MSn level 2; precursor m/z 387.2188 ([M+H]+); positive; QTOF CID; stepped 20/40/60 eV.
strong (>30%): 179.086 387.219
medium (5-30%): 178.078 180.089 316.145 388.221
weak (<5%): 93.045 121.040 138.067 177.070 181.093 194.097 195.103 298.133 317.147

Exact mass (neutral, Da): 386.2107. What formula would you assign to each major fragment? 316.145 C20H18N3O+, 179.086 C14H11+, 178.078 C14H10+. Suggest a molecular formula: C24H26N4O. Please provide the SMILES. Cc1cnc(C(=O)NCc2ccccc2-c2ccc(CN3CCCC3)cc2)cn1.
